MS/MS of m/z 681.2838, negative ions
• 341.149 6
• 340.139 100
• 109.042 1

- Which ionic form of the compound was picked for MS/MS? [2M-H]-
- Molecular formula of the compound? C15H18F3N5O
- Composition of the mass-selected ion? C30H35F6N10O2-
- Instrument: Bruker timsTOF Pro 2
- CE: 20 eV
- Collision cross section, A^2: 243.7
